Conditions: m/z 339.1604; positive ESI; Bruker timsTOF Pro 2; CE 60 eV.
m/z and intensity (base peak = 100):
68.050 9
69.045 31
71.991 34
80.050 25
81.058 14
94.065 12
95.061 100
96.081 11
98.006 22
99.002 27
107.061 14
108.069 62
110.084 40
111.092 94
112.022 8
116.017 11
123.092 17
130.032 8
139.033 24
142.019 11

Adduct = [M+H]+
Precursor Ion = C14H23N6O2S+
Fragments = 139.033 C6H7N2S+; 111.092 C6H11N2+; 110.084 C6H10N2+; 108.069 C6H8N2+; 107.061 C6H7N2+; 94.065 C6H8N+
Formula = C14H22N6O2S
Groups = imidazole
Smiles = CC(C)c1cnc(S(=O)(=O)Cc2nnnn2C2CC2)n1C(C)C
